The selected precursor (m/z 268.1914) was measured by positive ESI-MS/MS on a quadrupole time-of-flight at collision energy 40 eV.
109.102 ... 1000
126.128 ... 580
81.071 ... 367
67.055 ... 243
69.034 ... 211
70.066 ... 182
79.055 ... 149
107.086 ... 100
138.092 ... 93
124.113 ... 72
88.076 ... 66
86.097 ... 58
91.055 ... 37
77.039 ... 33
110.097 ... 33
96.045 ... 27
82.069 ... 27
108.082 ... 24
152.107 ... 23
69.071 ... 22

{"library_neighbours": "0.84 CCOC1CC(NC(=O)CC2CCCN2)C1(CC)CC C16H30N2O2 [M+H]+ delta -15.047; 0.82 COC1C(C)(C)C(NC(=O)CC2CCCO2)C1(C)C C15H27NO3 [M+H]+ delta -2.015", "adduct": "[M+H]+", "formula": "C15H25NO3", "smiles": "C=CC1OCCC1C(=O)NC1CC(C)(C)OC1(C)C"}
